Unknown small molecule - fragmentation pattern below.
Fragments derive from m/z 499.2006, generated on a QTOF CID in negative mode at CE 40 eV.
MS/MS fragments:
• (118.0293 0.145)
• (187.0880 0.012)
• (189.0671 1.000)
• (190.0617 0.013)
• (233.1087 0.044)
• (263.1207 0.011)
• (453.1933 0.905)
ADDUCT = [M+HCOO]-
PRECURSOR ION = C28H27N4O5-
FRAGMENTS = 453.1933 C27H25N4O3-; 233.1087 C16H13N2-; 189.0671 C10H9N2O2-; 118.0293 C7H4NO-
NEUTRAL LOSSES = CH2O2 (formic acid from the adduct) to 453.1933
FORMULA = C27H26N4O3
RDBE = 17
GROUPS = amide, methoxy, benzene ring, pyrazole
SMILES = CCNC(=O)c1cccc(NC(=O)c2cn(Cc3ccccc3)nc2-c2cccc(OC)c2)c1
